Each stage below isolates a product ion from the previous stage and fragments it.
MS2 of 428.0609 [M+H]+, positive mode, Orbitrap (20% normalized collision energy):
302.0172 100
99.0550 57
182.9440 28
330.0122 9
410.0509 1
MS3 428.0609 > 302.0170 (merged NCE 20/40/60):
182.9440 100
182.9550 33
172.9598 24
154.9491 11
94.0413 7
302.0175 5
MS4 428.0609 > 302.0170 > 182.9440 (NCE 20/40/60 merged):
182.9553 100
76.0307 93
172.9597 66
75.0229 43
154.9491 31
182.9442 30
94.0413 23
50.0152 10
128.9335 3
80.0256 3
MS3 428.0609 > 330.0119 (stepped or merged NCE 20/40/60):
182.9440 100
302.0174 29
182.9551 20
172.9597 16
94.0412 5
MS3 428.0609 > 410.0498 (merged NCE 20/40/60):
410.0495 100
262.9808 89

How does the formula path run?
C20H19BrN3O3+ -(C5H6N2O2)-> C15H13BrNO+ -(C8H9N)-> C7H4BrO+
C20H19BrN3O3+ -(C4H6N2O)-> C16H13BrNO2+
C20H19BrN3O3+ -(H2O)-> C20H17BrN3O2+
Formula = C20H18BrN3O3
Smiles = Cc1cc(NC(=O)C(Cc2ccccc2)NC(=O)c2cccc(Br)c2)no1
